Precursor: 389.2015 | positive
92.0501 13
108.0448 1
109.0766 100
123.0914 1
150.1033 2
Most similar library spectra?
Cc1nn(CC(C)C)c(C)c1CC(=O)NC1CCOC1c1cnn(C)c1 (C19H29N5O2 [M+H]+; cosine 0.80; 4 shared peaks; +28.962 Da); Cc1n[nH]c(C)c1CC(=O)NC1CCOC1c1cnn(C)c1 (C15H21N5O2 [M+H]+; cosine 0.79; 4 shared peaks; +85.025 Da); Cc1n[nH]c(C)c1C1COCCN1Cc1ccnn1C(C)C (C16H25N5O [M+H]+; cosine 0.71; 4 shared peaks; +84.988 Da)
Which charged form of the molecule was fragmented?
[M+H]+
Molecular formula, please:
C20H28N4O2S
Fragmentation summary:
109.0766 C6H9N2+; 92.0501 C6H6N+
What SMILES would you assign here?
Cc1c(CN2CCOC3(CCS(=O)(=Nc4ccccc4)CC3)C2)cnn1C
MS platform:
Bruker timsTOF Pro 2
CE:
40 eV
Collision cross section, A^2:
198.2
